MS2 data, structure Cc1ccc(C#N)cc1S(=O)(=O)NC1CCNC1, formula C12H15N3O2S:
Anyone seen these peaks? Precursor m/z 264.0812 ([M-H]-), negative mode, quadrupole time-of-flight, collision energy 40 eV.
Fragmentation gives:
[116.051,52] = C8H6N-
[130.054,17]
[131.037,11]
[131.061,88]
[132.045,24]
[134.007,46] = C7H4NS-
[141.046,24]
[149.039,16] = C4H9N2O2S-
[155.061,11]
[162.002,100] = C8H4NOS-
[195.024,18] = C8H7N2O2S-
[198.104,10]
